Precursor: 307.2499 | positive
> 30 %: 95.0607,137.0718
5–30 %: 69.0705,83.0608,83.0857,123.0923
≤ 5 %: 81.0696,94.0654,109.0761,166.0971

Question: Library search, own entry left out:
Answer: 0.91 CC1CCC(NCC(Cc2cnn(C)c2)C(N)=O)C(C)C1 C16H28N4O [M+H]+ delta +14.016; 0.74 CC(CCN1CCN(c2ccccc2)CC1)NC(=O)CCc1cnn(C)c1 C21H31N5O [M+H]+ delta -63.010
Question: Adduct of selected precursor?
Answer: [M+H]+
Question: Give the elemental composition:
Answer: C17H30N4O
Question: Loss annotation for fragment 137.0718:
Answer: C10H22N2
Question: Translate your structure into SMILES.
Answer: CC1CC(C)(C)CCC1NCC(Cc1cnn(C)c1)C(N)=O
Question: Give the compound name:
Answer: 2-[(1-methyl-1H-pyrazol-4-yl)methyl]-3-[(2,4,4-trimethylcyclohexyl)amino]propanamide
Question: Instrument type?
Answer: Bruker timsTOF Pro 2
Question: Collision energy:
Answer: 60 eV
Question: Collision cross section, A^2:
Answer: 169.5
